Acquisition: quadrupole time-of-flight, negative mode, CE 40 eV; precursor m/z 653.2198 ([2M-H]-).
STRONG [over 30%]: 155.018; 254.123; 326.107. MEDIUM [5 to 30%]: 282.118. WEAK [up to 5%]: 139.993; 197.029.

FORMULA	C15H21NO5S
FRAGMENTS	326.107 C15H20NO5S-; 254.123 C13H20NO2S-; 155.018 C7H7O2S-
SMILES	CC(C)(C)CN(CC(=O)O)C(=O)c1ccc(S(C)(=O)=O)cc1
